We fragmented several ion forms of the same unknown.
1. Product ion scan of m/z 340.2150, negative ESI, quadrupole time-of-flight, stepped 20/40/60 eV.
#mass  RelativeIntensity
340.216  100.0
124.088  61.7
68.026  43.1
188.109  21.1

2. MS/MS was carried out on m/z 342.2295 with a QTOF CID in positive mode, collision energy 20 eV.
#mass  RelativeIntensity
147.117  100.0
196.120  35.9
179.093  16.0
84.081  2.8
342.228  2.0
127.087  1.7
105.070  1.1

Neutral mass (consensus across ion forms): 341.2223 from 340.2150 as [M-H]-, 341.2222 from 342.2295 as [M+H]+
1. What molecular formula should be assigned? C19H27N5O
2. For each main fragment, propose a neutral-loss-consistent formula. from the [M-H]- precursor, 188.109 C12H14NO-; 124.088 C6H10N3-; 68.026 C2H2N3-
3. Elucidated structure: CC(C)c1ccc(C(C)NC(=O)N2CCC(n3cncn3)CC2)cc1
